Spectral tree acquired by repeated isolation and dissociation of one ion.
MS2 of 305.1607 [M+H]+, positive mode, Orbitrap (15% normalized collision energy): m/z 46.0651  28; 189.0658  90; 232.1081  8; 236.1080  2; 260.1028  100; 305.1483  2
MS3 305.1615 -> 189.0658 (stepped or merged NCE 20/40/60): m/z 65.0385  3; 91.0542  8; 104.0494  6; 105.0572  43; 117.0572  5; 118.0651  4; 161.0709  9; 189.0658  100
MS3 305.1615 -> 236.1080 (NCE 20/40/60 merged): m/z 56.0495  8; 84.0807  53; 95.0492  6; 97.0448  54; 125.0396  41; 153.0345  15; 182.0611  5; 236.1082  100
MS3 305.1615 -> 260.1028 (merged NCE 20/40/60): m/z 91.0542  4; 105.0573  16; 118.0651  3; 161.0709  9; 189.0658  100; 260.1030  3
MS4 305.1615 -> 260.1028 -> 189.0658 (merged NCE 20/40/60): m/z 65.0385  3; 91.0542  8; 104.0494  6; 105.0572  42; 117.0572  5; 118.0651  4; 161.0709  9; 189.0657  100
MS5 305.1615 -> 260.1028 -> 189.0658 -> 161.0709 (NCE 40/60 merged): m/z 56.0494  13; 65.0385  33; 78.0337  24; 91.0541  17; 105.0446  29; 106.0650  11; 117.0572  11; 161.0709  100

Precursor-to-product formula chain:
C15H21N4O3+ -(C5H12N2O)-> C10H9N2O2+
C15H21N4O3+ -(C2H7N)-> C13H14N3O3+ -(C3H5NO)-> C10H9N2O2+ -(CO)-> C9H9N2O+
{"formula": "C15H20N4O3", "smiles": "C1CNC(=O)N1c1ccc(C(=O)NC(C)C(=O)N(C)C)cc1"}
